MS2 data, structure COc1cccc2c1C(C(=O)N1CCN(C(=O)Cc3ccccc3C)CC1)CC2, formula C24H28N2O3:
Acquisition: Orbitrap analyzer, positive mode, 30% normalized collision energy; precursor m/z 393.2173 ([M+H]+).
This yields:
87.0913 = 25
105.0696 = 3
147.0800 = 100
219.1489 = 51
261.1595 = 3
